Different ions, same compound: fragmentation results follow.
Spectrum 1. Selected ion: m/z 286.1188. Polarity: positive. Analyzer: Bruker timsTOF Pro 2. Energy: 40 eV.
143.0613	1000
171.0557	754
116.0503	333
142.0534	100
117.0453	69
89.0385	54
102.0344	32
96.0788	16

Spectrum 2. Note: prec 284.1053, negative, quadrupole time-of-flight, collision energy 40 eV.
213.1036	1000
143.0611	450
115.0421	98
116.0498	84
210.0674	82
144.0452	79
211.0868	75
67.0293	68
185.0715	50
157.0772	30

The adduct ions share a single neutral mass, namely 285.1115 from 286.1188 as [M+H]+; 285.1126 from 284.1053 as [M-H]-.
FORMULA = C15H15N3O3
FRAGMENTS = from the [M+H]+ precursor, 171.0557 C10H7N2O+; 143.0613 C9H7N2+; 142.0534 C9H6N2+; 116.0503 C8H6N+; 89.0385 C7H5+
SMILES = C1CCN(C(=O)c2cccc(-n3cccn3)c2)C1C(=O)O
